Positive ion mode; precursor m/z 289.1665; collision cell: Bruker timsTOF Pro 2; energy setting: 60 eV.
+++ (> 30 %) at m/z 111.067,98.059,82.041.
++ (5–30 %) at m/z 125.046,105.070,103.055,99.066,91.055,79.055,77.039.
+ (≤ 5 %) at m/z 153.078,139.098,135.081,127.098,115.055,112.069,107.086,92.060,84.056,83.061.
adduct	[M+H]+
neutral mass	288.1586
formula	C15H20N4O2
groups	amide, benzene ring
smiles	CCn1nc(C)nc1NC(=O)COc1ccc(C)c(C)c1
